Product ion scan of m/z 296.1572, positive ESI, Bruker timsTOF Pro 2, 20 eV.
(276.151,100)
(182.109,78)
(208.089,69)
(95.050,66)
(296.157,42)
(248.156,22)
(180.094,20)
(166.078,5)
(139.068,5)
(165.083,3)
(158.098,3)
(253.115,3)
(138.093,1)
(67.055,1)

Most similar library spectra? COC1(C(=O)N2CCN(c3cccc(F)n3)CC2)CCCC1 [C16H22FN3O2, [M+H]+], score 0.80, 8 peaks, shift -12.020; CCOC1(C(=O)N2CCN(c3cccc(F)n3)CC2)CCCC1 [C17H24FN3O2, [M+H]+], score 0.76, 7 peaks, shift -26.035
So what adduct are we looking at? [M+H]+
Exact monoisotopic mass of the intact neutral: 295.1496
Suggest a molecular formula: C15H19F2N3O
Ion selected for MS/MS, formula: C15H20F2N3O+
Annotate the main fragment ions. 276.151 C15H19FN3O+, 208.089 C10H11FN3O+, 95.050 C6H7O+
Precursor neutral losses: FH (hydrogen fluoride) to 276.151
In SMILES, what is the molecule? O=C(N1CCN(c2cccc(F)n2)CC1)C1(F)CCCC1
Title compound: 1-(1-fluorocyclopentanecarbonyl)-4-(6-fluoropyridin-2-yl)piperazine
